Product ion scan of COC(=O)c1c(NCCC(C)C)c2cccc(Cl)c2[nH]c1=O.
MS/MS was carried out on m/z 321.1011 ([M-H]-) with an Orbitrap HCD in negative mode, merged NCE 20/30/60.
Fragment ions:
178.0057 5 C9H5ClNO-
179.0135 7
196.0268 5 C11H4N2O2-
217.0162 8 C11H6ClN2O-
232.0034 17
261.0790 37 C14H14ClN2O-
289.0745 100 C15H14ClN2O2-
321.1013 14 C16H18ClN2O3-
